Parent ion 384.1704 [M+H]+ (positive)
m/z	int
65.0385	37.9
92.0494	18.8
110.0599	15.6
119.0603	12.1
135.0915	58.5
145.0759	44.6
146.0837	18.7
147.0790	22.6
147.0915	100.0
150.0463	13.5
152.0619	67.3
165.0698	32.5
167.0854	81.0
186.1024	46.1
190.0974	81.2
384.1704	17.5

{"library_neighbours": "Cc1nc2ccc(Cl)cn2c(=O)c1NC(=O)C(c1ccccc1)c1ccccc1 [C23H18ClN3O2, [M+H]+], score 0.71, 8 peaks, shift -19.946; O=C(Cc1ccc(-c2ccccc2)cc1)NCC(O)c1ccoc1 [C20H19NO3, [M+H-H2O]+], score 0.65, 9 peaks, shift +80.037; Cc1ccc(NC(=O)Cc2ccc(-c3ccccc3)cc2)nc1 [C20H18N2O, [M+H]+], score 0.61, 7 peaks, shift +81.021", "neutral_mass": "383.1634", "formula": "C24H21N3O2", "smiles": "Cc1nc2cccc(C)n2c(=O)c1NC(=O)Cc1ccc(-c2ccccc2)cc1", "instrument": "Orbitrap ID-X, MSn scans merged into one pseudo-MS2", "collision_energy": "NCE 20/40/45/60 merged"}
